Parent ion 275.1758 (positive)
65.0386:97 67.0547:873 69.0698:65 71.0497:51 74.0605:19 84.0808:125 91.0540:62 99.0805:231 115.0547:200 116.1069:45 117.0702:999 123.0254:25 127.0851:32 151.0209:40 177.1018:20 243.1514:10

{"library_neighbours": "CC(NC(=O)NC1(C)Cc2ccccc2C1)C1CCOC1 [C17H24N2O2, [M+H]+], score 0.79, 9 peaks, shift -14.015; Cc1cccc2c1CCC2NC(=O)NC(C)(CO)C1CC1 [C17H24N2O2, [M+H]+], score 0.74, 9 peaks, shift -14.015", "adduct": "[M+H]+", "formula": "C16H22N2O2", "groups": "methoxy; urea; benzene ring", "smiles": "COCC(NC(=O)NC1Cc2ccccc2C1)C1CC1", "name": "3-(1-cyclopropyl-2-methoxyethyl)-1-(2,3-dihydro-1H-inden-2-yl)urea", "instrument": "Bruker timsTOF Pro 2", "collision_energy": "40 eV", "ccs": "164.3"}
